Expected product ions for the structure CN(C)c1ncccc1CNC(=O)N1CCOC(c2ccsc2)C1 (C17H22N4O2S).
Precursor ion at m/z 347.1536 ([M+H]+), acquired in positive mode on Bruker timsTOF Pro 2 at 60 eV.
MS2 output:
Low (up to 5%): 65.039, 78.035, 79.042, 80.050, 108.081, 110.061, 117.057, 118.066, 119.061, 120.068, 121.077. Mid (5 to 30%): 94.066, 108.069, 123.092. High (over 30%): 92.050, 135.092.
